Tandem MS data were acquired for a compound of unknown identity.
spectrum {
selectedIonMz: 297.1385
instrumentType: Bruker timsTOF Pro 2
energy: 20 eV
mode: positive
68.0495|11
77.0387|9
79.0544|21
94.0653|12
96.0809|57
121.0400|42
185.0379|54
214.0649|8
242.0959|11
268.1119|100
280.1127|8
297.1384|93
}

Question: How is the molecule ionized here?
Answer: [M+H]+
Question: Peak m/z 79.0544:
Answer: C6H7+
Question: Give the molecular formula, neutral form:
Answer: C13H20N4O2S
Question: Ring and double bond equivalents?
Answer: 6
Question: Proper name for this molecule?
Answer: N-{1-aminospiro[2.3]hexan-5-yl}-1-cyclobutyl-1H-pyrazole-4-sulfonamide
Question: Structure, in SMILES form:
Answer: NC1CC12CC(NS(=O)(=O)c1cnn(C3CCC3)c1)C2
